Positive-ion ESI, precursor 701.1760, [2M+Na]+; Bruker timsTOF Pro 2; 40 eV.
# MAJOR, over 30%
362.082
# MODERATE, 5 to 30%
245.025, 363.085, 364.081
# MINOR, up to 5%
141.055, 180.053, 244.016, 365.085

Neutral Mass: 339.0929
Formula: C19H17NO3S
Fragments: 362.082 C19H17NNaO3S+, 245.025 C11H10NaO3S+
Rdbe: 12
Smiles: COc1ccc(S(=O)(=O)N2CCc3ccccc32)c2ccccc12
